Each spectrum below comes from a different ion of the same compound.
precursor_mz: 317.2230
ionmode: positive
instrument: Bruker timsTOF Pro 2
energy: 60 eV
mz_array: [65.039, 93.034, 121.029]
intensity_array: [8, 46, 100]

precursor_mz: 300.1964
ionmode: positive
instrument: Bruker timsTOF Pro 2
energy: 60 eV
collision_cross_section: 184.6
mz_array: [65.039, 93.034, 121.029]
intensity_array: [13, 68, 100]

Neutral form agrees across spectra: 316.2157 from 317.2230 as [M+H]+; 316.2157 from 300.1964 as [M+H-NH3]+.
formula	C19H28N2O2
fragments	from the [M+H-NH3]+ precursor, 121.029 C7H5O2+; 93.034 C6H5O+; 65.039 C5H5+
smiles	NC(CNC(=O)c1ccc(OCC2CCCCC2)cc1)C1CC1
name	N-(2-amino-2-cyclopropylethyl)-4-(cyclohexylmethoxy)benzamide
